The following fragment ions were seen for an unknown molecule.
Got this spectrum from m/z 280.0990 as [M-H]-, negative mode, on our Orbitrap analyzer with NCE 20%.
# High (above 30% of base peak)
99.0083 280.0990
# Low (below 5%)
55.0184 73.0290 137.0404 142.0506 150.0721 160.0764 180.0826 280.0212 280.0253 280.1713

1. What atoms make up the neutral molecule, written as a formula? C14H16FNO4
2. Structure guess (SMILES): O=C(O)CCC(=O)N1CCOC(c2ccc(F)cc2)C1
